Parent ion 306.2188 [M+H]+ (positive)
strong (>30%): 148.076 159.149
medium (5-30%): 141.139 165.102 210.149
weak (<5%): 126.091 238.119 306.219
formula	C17H27N3O2
fragments	165.102 C9H13N2O+, 159.149 C8H19N2O+, 148.076 C9H10NO+, 141.139 C8H17N2+
groups	amide; alcohol; tertiary amine; piperazine
smiles	CC(C)(O)CN1CCN(C(=O)c2cc3c([nH]2)CCCC3)CC1
instrument	Orbitrap ID-X
collision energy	NCE 30
